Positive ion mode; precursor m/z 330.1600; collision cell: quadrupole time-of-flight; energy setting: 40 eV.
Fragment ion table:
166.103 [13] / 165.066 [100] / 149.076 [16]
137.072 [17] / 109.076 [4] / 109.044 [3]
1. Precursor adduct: [M+H]+
2. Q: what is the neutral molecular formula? C18H20FN3O2
3. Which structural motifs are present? urea; benzene ring; pyridine; aryl fluoride
4. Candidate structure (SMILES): Cc1ccn(C)c(=O)c1NC(=O)N1CCc2cccc(F)c2C1C
